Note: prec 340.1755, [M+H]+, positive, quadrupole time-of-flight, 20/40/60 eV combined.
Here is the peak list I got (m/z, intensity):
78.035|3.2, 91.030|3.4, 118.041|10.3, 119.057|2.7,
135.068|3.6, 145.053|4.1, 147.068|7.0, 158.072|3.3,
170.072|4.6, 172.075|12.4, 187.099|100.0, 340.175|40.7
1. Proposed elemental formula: C16H20F3N5
2. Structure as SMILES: Cc1cc(C#N)nc(NC2CC(N3CCC(C(F)(F)F)CC3)C2)n1
3. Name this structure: 6-methyl-2-({3-[4-(trifluoromethyl)piperidin-1-yl]cyclobutyl}amino)pyrimidine-4-carbonitrile
